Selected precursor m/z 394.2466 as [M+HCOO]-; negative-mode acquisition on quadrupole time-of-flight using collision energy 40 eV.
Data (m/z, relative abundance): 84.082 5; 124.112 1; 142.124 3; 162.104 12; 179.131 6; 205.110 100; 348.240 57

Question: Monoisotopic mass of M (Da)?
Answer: 349.2478
Question: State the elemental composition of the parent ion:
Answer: C19H32N5O4-
Question: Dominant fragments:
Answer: 348.240 C18H30N5O2-; 205.110 C10H13N4O-; 179.131 C9H15N4-; 162.104 C9H12N3-; 142.124 C8H16NO-; 84.082 C5H10N-
Question: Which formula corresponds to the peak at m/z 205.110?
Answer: C10H13N4O-
Question: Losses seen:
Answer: CH2O2 (formic acid from the adduct) to 348.240
Question: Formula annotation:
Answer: C18H31N5O2
Question: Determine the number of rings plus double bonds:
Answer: 6
Question: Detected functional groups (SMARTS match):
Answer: urea, morpholine
Question: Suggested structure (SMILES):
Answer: CC(C)c1nc2n(n1)CC(NC(=O)N1CC(C)(C)OC(C)(C)C1)CC2
